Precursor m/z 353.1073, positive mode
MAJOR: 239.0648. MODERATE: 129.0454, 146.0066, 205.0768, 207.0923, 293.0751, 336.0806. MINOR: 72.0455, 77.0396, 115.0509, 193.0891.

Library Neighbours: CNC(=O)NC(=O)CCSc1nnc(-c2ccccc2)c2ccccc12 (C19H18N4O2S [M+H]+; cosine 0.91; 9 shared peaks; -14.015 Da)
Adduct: [M+H]+
Formula: C18H16N4O2S
Precursor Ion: C18H17N4O2S+
Fragments: 336.0806 C18H14N3O2S+; 293.0751 C17H13N2OS+; 239.0648 C14H11N2S+; 207.0923 C14H11N2+; 205.0768 C14H9N2+
Diagnostic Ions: 77.0396 = phenyl
Groups: amide, imide, urea, thioether, benzene ring
Smiles: NC(=O)NC(=O)CCSc1nnc(-c2ccccc2)c2ccccc12
Instrument: Bruker timsTOF Pro 2
Collision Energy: stepped 20/40/60 eV
